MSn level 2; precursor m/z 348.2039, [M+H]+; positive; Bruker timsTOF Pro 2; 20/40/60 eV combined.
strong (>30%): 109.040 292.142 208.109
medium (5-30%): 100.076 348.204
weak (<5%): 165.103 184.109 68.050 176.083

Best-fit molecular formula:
C17H25N5O3
Translate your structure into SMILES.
COC1CC(c2nc(C)no2)N(C(=O)c2cc(C)n(C(C)(C)C)n2)C1
